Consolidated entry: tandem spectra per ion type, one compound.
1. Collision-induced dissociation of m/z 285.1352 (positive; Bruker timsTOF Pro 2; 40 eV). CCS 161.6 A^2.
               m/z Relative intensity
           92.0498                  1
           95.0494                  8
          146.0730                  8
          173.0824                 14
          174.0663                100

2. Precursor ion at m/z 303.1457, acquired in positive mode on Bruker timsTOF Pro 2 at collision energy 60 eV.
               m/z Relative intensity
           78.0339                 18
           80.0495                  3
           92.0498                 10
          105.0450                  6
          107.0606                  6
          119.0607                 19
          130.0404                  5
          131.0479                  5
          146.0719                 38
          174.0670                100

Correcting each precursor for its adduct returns 302.1385 from 285.1352 as [M+H-H2O]+; 302.1384 from 303.1457 as [M+H]+.
1. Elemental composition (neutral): C15H18N4O3
2. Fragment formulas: from the [M+H-H2O]+ precursor, 174.0663 C9H8N3O+, 173.0824 C9H9N4+, 146.0730 C8H8N3+, 95.0494 C6H7O+
3. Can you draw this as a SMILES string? Cc1cc(C)n2ncc(C(=O)NC3CCCC3C(=O)O)c2n1
4. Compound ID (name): (1S,2R)-2-{5,7-dimethylpyrazolo[1,5-a]pyrimidine-3-amido}cyclopentane-1-carboxylic acid
